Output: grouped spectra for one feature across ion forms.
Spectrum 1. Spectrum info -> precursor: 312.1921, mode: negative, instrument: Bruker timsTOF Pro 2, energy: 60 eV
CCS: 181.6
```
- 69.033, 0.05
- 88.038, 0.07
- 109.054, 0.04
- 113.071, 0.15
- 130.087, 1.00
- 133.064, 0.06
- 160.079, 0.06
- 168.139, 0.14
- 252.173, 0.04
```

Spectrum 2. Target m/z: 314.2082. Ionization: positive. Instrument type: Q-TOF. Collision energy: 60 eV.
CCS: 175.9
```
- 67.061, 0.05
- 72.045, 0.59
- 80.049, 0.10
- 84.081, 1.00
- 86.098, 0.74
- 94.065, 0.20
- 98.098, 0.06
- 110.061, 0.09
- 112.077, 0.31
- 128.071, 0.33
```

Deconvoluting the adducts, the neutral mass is 313.1994 from 312.1921 as [M-H]-; 313.2009 from 314.2082 as [M+H]+.
Which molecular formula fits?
C15H27N3O4
Fragment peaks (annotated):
from the [M-H]- precursor, 168.139 C10H18NO-, 130.087 C6H12NO2-, 113.071 C5H9N2O-, 109.054 C6H7NO-, 69.033 C4H5O-
Putative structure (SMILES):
CN(C)C(=O)N1CCCC(C(=O)NC(C(=O)O)C(C)(C)C)C1
